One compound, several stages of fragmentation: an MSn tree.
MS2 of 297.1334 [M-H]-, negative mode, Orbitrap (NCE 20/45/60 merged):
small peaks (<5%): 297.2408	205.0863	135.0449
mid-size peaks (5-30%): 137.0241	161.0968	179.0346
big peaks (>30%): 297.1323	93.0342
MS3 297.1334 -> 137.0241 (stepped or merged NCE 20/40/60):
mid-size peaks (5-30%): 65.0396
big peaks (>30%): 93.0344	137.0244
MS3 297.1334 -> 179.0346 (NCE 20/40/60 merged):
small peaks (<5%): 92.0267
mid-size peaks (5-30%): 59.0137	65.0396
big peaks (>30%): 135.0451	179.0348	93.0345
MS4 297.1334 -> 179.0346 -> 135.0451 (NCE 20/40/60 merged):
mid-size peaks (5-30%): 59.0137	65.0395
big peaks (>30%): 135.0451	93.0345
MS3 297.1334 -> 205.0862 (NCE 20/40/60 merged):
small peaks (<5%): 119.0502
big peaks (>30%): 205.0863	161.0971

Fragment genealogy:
C15H21O6- -(C8H16O3)-> C7H5O3-
C15H21O6- -(C6H14O2)-> C9H7O4- -(CO2)-> C8H7O2-
C15H21O6- -(C3H8O3)-> C12H13O3-
FORMULA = C15H22O6
CLASS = Sesquiterpenoids
SMILES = c1c(C(=O)O)ccc(C(C)(O)CCCC(C)(O)CO)c1O
NAME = 3-hydroxy-4-(2,6,7-trihydroxy-6-methylheptan-2-yl)benzoic acid
